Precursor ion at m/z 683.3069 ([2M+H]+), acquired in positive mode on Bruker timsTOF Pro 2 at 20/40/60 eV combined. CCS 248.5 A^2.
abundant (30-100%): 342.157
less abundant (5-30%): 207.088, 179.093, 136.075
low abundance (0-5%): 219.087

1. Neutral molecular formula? C17H19N5O3
2. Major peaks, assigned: 342.157 C17H20N5O3+; 207.088 C9H11N4O2+; 179.093 C8H11N4O+; 136.075 C8H10NO+
3. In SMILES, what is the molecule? COc1ccc(N2CC(C(=O)Nc3nncn3C3CC3)CC2=O)cc1
4. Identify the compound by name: N-(4-cyclopropyl-4H-1,2,4-triazol-3-yl)-1-(4-methoxyphenyl)-5-oxopyrrolidine-3-carboxamide
